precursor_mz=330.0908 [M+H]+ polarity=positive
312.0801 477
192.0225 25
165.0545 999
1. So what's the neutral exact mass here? 329.0834
2. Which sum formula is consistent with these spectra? C16H15N3O3S
3. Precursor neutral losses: H2O (water) to 312.0801
4. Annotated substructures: amide, methoxy, benzene ring
5. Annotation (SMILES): COc1ccc(C(=O)Nc2c(C)ccc3nsnc23)c(OC)c1
6. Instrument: Orbitrap ID-X
7. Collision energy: NCE 30
